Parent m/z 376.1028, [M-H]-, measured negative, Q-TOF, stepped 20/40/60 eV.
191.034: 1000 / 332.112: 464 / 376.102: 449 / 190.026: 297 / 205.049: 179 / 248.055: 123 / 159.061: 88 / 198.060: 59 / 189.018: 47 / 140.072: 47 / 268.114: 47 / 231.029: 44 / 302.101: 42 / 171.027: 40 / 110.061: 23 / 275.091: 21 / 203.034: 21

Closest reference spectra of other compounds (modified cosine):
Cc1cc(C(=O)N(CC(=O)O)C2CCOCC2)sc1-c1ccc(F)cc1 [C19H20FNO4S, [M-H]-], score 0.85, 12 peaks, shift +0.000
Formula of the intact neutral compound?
C19H20FNO4S
Functional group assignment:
carboxylic acid; amide; benzene ring; thiophene; aryl fluoride
Inferred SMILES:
Cc1sc(C(=O)N(CC(=O)O)C2CCOCC2)cc1-c1ccc(F)cc1
